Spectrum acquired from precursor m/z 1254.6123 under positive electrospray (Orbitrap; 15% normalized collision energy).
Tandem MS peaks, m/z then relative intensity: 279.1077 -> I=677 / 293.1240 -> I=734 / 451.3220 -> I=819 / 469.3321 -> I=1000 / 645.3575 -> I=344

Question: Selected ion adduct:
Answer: [M+NH4]+
Question: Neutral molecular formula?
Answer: C58H92O28
Question: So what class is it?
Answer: Lipids and lipid-like molecules > Prenol lipids > Terpene glycosides
Question: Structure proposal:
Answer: CC1OC(OC2C(O)COC(OC3C(C)OC(OC4C(OC(=O)C56CCC(C)(C)CC5C5=CCC7C8(C)CC(O)C(OC9OC(C(=O)O)C(O)C(O)C9O)C(C)(CO)C8C(O)CC7(C)C5(C)CC6)OCC(O)C4O)C(O)C3O)C2O)C(O)C(O)C1O
Question: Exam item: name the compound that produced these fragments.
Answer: Butyroside C
